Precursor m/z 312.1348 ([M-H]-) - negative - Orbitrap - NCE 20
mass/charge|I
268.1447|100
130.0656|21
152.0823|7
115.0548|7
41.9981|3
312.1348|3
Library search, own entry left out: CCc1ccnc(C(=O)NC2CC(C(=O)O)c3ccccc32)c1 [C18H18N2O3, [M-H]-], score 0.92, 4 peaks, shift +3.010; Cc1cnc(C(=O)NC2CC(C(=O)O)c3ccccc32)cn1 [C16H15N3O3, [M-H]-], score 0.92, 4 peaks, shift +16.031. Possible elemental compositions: C9H23N5O5S (+0.3 ppm), C17H19N3O3 (-1.8 ppm), C8H21FN7O3P (-2.2 ppm), C12H28ClN3S2 (+2.4 ppm); 18 CHNOPSFCl formulas within 5 ppm. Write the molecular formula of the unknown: C17H19N3O3. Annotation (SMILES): CCn1ccc(CC(=O)NC2CC(C(=O)O)c3ccccc32)n1.
